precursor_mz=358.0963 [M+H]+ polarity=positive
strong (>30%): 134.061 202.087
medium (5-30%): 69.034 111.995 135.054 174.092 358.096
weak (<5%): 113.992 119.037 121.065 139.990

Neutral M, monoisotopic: 357.0880
Formula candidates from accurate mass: C14H17F2N5S2 (-0.9 ppm), C18H16ClN3O3 (+2.8 ppm), C15H16FNO8 (+8.5 ppm), C12H21ClFN3O4S (-9.8 ppm); 102 CHNOPSFCl formulas within 10 ppm
Formula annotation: C18H16ClN3O3
What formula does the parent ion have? C18H17ClN3O3+
Main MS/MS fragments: 202.087 C12H12NO2+; 174.092 C11H12NO+; 135.054 C7H7N2O+; 134.061 C8H8NO+; 111.995 C5H3ClN+
Total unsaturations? 12
What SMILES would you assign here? COc1ccc(-c2nc(CCNC(=O)c3cc(Cl)ccn3)co2)cc1
Name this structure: 4-chloro-N-{2-[2-(4-methoxyphenyl)-1,3-oxazol-4-yl]ethyl}pyridine-2-carboxamide
MS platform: Bruker timsTOF Pro 2
Which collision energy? stepped 20/40/60 eV
Collision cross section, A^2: 183.3
